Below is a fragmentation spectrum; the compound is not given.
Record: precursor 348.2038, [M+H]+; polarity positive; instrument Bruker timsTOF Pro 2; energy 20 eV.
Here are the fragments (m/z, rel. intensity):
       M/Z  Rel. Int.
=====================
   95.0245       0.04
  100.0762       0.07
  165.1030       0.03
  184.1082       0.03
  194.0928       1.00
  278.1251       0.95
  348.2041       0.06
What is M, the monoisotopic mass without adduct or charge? 347.1957. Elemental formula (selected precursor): C17H26N5O3+. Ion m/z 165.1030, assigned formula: C9H13N2O+. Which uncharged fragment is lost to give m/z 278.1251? C5H10. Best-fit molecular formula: C17H25N5O3. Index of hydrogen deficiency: 8. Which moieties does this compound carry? amide, methoxy, pyrrolidine, pyrazole. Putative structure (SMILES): CCC(CC)n1nccc1C(=O)N1CC(OC)CC1c1nc(C)no1.
